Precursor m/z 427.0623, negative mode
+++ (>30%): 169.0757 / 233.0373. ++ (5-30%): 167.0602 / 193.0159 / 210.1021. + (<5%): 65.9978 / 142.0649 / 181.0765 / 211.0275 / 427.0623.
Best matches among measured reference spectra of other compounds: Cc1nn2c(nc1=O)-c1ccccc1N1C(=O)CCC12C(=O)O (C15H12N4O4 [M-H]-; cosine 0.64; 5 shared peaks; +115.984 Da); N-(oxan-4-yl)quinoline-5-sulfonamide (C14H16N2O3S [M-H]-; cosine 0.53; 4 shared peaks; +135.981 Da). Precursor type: [M-H]-. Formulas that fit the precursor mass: C13H19ClF5N2O4P (+1.1 ppm), C11H25ClN2O9S2 (+1.3 ppm), C20H17ClN4O3S (-3.3 ppm), C11H20Cl2F2N4O7 (+4.4 ppm); 155 CHNOPSFCl formulas within 5 ppm. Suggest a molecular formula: C20H17ClN4O3S. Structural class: Organonitrogen compounds / Amines. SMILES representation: O=C(CN1CN(c2ccccc2)c2ncccc2S1(=O)=O)Nc1ccccc1Cl. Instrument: Orbitrap ID-X. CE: NCE 20/30/60 merged.
